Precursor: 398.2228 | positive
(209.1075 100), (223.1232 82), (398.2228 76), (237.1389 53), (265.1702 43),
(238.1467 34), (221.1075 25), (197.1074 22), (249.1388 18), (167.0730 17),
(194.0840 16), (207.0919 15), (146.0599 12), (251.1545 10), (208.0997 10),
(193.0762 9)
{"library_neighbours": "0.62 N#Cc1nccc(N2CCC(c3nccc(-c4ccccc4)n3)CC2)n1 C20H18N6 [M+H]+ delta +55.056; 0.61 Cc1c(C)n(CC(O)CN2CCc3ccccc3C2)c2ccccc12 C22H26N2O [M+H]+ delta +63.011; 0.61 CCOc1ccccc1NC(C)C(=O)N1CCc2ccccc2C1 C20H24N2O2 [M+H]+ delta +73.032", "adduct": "[M+H]+", "formula": "C26H27N3O", "smiles": "CC1(C)CCN(CCOc2ccc3[nH]ccc3c2)c2ccc(-c3cccnc3)cc21", "name": "STAT5-IN-2", "instrument": "Orbitrap ID-X, MSn scans merged into one pseudo-MS2", "collision_energy": "merged NCE 20/40/45/60"}
